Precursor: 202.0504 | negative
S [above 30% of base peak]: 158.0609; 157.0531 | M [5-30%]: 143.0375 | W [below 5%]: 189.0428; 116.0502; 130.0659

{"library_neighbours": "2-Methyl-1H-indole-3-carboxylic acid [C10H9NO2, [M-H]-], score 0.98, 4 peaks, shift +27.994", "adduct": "[M-H]-", "candidate_formulas": "C9H11F2NS (-1.7 ppm), C5H10N5O2P (+2.3 ppm), C11H9NO3 (-2.8 ppm), C6H9F4NO2 (+3.6 ppm); 5 CHNOPSFCl formulas within 5 ppm", "formula": "C11H9NO3", "fragments": "189.0428 C10H7NO3-; 158.0609 C10H8NO-; 157.0531 C10H7NO-; 143.0375 C9H5NO-", "neutral_losses": "CO2 (carbon dioxide) to 158.0609", "smiles": "Cc1cccc2c(=O)c(C(=O)O)c[nH]c12", "instrument": "Orbitrap ID-X", "collision_energy": "60% (normalized)"}
